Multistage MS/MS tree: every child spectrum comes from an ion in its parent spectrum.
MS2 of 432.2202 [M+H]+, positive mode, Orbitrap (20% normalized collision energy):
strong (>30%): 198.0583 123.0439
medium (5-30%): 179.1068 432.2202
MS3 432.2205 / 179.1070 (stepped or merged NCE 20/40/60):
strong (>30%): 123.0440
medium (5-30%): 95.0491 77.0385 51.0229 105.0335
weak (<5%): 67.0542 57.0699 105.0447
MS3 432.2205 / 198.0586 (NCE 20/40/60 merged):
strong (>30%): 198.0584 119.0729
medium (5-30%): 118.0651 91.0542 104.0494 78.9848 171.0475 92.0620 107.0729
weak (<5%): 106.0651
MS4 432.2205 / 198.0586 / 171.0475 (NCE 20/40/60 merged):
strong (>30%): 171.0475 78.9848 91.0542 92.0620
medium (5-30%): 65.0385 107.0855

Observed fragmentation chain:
C24H34NO4S+, minus C13H19NO2S gives C11H15O2+
C24H34NO4S+, minus C15H22O2 gives C9H12NO2S+, minus CHN gives C8H11O2S+
FORMULA: C24H33NO4S
SMILES: CC(C)(C)Oc1cc(CCC(C)(C)N2Cc3ccc(S(C)(=O)=O)cc3C2)ccc1O
